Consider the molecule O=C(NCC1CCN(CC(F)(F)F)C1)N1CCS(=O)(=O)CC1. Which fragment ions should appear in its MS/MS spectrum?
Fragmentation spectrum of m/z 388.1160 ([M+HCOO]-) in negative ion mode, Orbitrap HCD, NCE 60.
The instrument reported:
HIGH:
44.9980 63.9624 [O2S-]
MID:
41.9984 [CNO-] 64.9702 [HO2S-] 70.0662 [C4H8N-] 134.0285 [C4H8NO2S-]
LOW:
135.0442 204.0961
